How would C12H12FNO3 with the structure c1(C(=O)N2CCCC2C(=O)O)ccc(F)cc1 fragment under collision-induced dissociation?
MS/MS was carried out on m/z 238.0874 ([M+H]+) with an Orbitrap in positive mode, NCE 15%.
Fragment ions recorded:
s, above 30% of base peak: m/z 70.0649 [C4H8N+],123.0240 [C7H4FO+],192.0820 [C11H11FNO+],238.0875 [C12H13FNO3+]
w, below 5%: m/z 220.0771 [C12H11FNO2+]
